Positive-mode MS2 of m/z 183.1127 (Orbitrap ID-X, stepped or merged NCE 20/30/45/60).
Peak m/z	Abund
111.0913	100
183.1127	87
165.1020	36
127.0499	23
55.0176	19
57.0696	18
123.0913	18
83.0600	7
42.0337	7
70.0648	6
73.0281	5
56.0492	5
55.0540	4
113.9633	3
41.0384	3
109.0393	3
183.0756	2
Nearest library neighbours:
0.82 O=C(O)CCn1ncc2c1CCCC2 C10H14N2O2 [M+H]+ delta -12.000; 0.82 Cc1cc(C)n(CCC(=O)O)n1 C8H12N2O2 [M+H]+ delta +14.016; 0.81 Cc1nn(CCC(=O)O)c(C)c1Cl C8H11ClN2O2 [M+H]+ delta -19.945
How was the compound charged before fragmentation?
[M+H]+
Monoisotopic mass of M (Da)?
182.1055
Which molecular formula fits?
C9H14N2O2
Structure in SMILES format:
Cc1nn(CCC(=O)O)c(C)c1C
Common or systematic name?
3-(3,4,5-trimethyl-1H-pyrazol-1-yl)propanoic acid
